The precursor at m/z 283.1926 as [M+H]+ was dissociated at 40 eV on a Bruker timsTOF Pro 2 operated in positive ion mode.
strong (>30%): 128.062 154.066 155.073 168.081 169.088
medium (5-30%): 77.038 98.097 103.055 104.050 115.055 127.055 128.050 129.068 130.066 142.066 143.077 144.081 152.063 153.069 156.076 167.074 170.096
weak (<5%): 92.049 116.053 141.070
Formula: C17H22N4
Smiles: CC1CCCN1Cc1nnn(-c2ccccc2)c1C1CC1
